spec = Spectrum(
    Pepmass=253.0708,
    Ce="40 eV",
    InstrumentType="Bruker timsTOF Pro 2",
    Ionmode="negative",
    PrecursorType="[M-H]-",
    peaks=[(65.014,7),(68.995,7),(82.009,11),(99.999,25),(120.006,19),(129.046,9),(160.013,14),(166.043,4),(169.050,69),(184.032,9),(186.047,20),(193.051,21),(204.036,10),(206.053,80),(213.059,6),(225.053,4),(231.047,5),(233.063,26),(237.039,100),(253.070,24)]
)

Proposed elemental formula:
C11H9F3N4
What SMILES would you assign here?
CNc1cc(C(F)(F)F)nc(-c2ccncc2)n1
Name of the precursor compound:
N-methyl-2-(pyridin-4-yl)-6-(trifluoromethyl)pyrimidin-4-amine
